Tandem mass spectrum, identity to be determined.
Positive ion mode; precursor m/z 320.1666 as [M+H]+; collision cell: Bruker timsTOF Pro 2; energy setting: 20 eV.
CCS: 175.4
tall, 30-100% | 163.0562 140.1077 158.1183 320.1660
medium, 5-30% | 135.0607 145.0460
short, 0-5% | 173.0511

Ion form [M+H]+; neutral M computed as 320.1666 - 1.0073 = 319.1593.
10 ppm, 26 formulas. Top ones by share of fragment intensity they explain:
C9H24F2N5O3P +2.6 ppm, 65%
C18H22FNO3 +3.0 ppm, 100%
C8H20F3N7O3 +4.2 ppm, 66%
C21H21NO2 +6.6 ppm, 95%
C11H19F2N7O2 +7.8 ppm, 62%
Unlike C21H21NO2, C18H22FNO3 can explain m/z 135.0607, namely as C9H8F+.
Of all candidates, C18H22FNO3 explains the product ions best (+3.0 ppm, RDBE 8).
Fragment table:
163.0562 C10H8FO+, loss of C8H15NO2
158.1183 C8H16NO2+, loss of C10H7FO
145.0460 C10H6F+, loss of C8H17NO3
140.1077 C8H14NO+, loss of C10H9FO2
135.0607 C9H8F+, loss of C9H15NO3
Observed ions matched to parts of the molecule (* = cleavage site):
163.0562 *C(=O)C1CC1c1ccc(F)cc1
158.1183 *N1CCCCC1CCC(=O)O
135.0607 *C1CC1c1ccc(F)cc1
So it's O=C(O)CCC1CCCCN1C(=O)C1CC1c1ccc(F)cc1, which fits C18H22FNO3.
